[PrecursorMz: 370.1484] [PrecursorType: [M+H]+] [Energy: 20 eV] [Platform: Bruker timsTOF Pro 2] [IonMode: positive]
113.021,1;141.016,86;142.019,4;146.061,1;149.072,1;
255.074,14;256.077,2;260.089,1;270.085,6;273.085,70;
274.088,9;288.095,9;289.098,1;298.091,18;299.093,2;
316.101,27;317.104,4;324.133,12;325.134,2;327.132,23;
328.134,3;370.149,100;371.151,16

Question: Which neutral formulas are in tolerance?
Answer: C11H24FN7O2S2 (-1.5 ppm), C19H17F2N5O (+2.7 ppm), C9H23F4N7S2 (+5.1 ppm); 79 CHNOPSFCl formulas within 10 ppm
Question: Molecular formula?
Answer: C19H17F2N5O
Question: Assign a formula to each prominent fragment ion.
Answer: 316.101 C15H12F2N5O+, 298.091 C15H10F2N5+, 141.016 C7H3F2O+
Question: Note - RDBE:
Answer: 13
Question: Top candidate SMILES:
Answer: Cc1cccc(-c2nnnn2C2CC2C)c1NC(=O)c1cc(F)ccc1F
